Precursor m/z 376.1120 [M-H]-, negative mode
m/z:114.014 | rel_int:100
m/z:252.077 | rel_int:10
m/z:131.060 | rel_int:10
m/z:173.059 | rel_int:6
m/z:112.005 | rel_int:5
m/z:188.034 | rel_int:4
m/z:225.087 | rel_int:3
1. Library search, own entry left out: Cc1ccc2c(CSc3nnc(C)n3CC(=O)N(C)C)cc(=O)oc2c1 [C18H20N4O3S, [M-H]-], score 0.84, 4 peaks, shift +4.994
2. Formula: C21H19N3O2S
3. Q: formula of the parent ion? C21H18N3O2S-
4. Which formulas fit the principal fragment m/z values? 173.059 C11H9O2-, 114.014 C3H4N3S-
5. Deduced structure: Cc1ccc2c(CSc3nnc(C)n3Cc3ccccc3)cc(=O)oc2c1
6. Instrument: Bruker timsTOF Pro 2
7. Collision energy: 40 eV
8. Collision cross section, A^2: 184.3
